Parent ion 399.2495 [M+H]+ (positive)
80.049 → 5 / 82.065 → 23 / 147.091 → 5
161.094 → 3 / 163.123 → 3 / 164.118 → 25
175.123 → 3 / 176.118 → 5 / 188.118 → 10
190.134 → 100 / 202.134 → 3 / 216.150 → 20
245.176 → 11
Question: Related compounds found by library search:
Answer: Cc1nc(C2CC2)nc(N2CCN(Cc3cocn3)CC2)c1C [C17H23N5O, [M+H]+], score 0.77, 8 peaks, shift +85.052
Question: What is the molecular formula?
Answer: C21H30N6O2
Question: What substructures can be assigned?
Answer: tertiary amine; piperazine; pyrimidine
Question: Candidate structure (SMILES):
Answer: Cc1nc(C2CC2)nc(N2CCN(Cc3nnc(C4CCOCC4)o3)CC2)c1C
Question: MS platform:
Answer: Orbitrap ID-X
Question: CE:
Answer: NCE 60%
